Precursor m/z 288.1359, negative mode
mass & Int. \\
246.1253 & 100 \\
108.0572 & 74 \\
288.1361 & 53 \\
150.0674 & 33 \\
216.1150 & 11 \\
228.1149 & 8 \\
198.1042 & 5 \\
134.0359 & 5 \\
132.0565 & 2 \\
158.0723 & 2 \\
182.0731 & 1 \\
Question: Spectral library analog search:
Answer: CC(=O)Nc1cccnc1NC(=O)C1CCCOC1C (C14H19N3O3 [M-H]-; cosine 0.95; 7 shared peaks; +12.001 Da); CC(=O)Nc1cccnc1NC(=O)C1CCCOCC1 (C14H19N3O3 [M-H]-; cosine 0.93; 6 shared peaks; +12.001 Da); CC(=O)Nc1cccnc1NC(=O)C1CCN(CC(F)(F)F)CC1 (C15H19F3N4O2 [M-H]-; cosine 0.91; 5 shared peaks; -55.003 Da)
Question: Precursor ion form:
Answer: [M-H]-
Question: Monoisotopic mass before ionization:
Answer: 289.1426
Question: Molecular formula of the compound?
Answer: C15H19N3O3
Question: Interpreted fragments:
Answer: 246.1253 C13H16N3O2-; 228.1149 C13H14N3O-; 216.1150 C12H14N3O-; 150.0674 C7H8N3O-; 108.0572 C5H6N3-
Question: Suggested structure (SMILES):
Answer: CC(=O)Nc1cccnc1NC(=O)C1CCOC1C1CC1
Question: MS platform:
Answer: Bruker timsTOF Pro 2
Question: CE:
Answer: 20/40/60 eV combined
Question: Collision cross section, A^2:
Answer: 169.9
